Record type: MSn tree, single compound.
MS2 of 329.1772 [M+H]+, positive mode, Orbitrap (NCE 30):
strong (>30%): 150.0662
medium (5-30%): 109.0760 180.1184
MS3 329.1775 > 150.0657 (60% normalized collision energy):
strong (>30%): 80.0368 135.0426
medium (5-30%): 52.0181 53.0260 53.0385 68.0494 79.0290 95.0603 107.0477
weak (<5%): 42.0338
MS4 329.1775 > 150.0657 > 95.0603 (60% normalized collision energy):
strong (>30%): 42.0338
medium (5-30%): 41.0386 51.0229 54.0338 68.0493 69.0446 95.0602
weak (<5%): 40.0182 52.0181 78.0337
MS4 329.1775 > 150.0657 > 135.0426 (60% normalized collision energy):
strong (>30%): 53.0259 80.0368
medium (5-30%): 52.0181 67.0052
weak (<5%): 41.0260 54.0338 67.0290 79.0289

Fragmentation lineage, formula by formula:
C18H22FN4O+ -(C11H14FN)-> C7H8N3O+ -(C2HNO)-> C5H7N2+
C18H22FN4O+ -(C11H14FN)-> C7H8N3O+ -(CH3)-> C6H5N3O+
Molecular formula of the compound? C18H21FN4O
In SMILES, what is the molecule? CCc1ncc(NC(=O)N2CCC(Cc3ccc(F)cc3)C2)cn1
